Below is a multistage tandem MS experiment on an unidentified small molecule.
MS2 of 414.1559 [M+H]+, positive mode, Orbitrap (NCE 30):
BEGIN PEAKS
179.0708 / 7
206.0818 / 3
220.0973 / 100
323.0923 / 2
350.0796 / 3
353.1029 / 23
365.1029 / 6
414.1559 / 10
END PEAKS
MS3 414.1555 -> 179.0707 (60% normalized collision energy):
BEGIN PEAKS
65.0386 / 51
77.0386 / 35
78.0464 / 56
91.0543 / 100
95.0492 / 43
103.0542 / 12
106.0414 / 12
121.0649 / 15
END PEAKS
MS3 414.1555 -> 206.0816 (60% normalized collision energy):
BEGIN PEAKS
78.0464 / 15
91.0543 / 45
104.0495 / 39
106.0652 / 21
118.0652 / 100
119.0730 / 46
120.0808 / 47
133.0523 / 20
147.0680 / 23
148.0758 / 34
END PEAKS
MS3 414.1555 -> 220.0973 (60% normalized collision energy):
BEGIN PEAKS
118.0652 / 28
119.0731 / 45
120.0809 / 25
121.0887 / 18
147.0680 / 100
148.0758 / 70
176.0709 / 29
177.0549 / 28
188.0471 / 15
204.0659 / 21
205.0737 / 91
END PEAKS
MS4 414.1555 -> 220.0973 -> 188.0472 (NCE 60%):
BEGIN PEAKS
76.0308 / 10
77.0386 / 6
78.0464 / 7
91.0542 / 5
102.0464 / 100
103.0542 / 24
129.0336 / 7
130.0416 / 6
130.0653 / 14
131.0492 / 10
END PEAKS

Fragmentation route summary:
C22H24NO7+ -(C12H13NO4)-> C10H11O3+
C22H24NO7+ -(C11H12O4)-> C11H12NO3+
C22H24NO7+ -(C10H10O4)-> C12H14NO3+ -(CH6N)-> C11H8O3+
Molecular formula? C22H23NO7. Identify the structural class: Alkaloids and derivatives > Phthalide isoquinolines. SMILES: COc1ccc2c(c1OC)C(=O)OC2C1c2c(cc3c(c2OC)OCO3)CCN1C. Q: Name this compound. Gnoscopine. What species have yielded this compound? Papaver somniferum, Papaver rhoeas, Papaver guerlekense, Papaver commutatum and others.
